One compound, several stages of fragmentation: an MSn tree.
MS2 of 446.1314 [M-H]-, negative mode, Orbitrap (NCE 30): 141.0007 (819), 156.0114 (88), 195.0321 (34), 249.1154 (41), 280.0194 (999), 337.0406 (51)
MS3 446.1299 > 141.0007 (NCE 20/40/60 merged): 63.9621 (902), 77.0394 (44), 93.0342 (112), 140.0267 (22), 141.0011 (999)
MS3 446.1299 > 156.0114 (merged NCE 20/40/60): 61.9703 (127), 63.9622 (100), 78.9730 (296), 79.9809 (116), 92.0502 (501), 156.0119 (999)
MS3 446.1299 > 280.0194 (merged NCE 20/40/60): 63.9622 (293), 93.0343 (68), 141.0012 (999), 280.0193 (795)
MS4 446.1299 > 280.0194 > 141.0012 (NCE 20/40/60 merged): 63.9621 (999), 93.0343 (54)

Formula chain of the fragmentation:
C22H25ClN3O3S- -(C16H20ClN3O)-> C6H5O2S-
C22H25ClN3O3S- -(C16H19ClN2O)-> C6H6NO2S-
- What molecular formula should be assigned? C22H26ClN3O3S
- Report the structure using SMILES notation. Cc1cc(Cl)ccc1N(CC(=O)NN=C1CCCCCC1)S(=O)(=O)c1ccccc1
- Library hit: N-(4-chloro-2-methylphenyl)-N-[2-(2-cycloheptylidenehydrazino)-2-oxoethyl]benzenesulfonamide
